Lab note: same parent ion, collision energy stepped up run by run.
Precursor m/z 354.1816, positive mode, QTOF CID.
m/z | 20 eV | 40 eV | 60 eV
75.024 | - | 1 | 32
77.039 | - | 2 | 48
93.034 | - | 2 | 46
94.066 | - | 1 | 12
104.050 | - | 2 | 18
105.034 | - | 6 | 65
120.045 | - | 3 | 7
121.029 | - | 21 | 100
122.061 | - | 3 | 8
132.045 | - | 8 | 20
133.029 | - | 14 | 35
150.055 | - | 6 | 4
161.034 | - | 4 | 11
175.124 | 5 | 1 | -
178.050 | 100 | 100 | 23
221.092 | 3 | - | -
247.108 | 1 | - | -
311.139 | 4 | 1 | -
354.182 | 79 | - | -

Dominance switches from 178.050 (C9H8NO3+) to 121.029 (C7H5O2+) across the collision energy range.
{"adduct": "[M+H]+", "fragments": "178.050 C9H8NO3+; 161.034 C8H5N2O2+; 133.029 C8H5O2+; 132.045 C8H6NO+; 121.029 C7H5O2+; 105.034 C7H5O+; 104.050 C7H6N+; 93.034 C6H5O+", "formula": "C20H23N3O3", "smiles": "Cc1cccc(N2CCN(C(=O)c3cccc(OCC(N)=O)c3)CC2)c1"}
